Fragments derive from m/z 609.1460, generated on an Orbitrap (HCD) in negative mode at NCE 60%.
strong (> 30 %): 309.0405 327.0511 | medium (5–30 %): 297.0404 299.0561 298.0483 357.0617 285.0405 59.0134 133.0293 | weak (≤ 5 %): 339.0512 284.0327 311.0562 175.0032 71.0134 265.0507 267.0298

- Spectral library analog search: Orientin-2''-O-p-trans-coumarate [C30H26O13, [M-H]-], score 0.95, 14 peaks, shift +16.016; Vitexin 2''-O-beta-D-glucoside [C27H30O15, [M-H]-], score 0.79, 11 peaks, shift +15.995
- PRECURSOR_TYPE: [M-H]-
- Which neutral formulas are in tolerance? C27H30O16 (-0.2 ppm), C27H28Cl2N10OS (-2.1 ppm), C35H22F4N2O4 (+2.8 ppm); 503 CHNOPSFCl formulas within 5 ppm
- Formula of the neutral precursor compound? C27H30O16
- Is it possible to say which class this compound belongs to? Phenylpropanoids and polyketides / Flavonoids
- Structure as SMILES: O=c1cc(-c2ccc(O)c(O)c2)oc2c(C3OC(CO)C(O)C(O)C3OC3OC(CO)C(O)C(O)C3O)c(O)cc(O)c12
- Common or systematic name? 2''-O-beta-L-galactopyranosylorientin
- Which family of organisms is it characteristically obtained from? Ranunculaceae
